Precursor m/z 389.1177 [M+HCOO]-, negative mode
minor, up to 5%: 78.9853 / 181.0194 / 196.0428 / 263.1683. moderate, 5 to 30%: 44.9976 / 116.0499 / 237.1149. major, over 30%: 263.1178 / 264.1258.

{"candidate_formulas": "C12H19F3N2O6 (-0.1 ppm), C18H20N2O3S (+0.1 ppm), C17H22ClFO4 (+1.3 ppm), C10H19ClF6N4 (-2.2 ppm); 41 CHNOPSFCl formulas within 5 ppm", "formula": "C18H20N2O3S", "fragments": "263.1178 C17H15N2O-; 116.0499 C8H6N-", "smiles": "CCc1ccc(NC(=O)c2ccc3c(c2)CCN3S(C)(=O)=O)cc1", "instrument": "Orbitrap ID-X", "collision_energy": "60% (normalized)"}
